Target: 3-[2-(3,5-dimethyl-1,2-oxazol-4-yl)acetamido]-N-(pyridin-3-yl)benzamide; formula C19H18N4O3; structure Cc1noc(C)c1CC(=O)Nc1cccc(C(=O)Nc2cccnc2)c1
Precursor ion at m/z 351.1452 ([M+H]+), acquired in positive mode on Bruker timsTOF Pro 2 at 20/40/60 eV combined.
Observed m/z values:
96.045:5 C5H6NO+, 110.061:14 C6H8NO+, 146.025:5 C8H4NO2+, 214.098:5 C12H12N3O+, 257.093:56 C14H13N2O3+, 351.147:100 C19H19N4O3+
